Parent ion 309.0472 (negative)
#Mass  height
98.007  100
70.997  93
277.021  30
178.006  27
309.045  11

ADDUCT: [M-H]-
NEUTRAL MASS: 310.0543
CANDIDATE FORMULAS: C14H15ClN2O2S (+0.6 ppm), C12H17ClFO4P (+2.5 ppm), C8H15F4N2O2PS (+5.4 ppm), C9H9F3N4O5 (+6.4 ppm), C20H10N2S (-6.4 ppm); 80 CHNOPSFCl formulas within 10 ppm
FORMULA: C14H15ClN2O2S
FRAGMENTS: 277.021 C13H10ClN2OS-, 178.006 C9H5ClNO-, 98.007 C4H4NS-
SMILES: COCC(NC(=O)c1scnc1C)c1ccc(Cl)cc1
NAME: N-[1-(4-chlorophenyl)-2-methoxyethyl]-4-methyl-1,3-thiazole-5-carboxamide
INSTRUMENT: Bruker timsTOF Pro 2
COLLISION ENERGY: 20/40/60 eV combined
CCS: 173.1
